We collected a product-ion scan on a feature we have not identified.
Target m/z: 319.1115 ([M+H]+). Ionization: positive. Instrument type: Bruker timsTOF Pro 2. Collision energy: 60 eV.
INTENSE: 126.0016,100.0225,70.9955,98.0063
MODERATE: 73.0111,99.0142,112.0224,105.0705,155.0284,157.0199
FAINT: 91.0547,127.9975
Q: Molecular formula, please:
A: C16H18N2O3S
Q: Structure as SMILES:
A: Cc1ccc(CC(CNC(=O)c2scnc2C)C(=O)O)cc1
Q: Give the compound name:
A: 3-[(4-methyl-1,3-thiazol-5-yl)formamido]-2-[(4-methylphenyl)methyl]propanoic acid
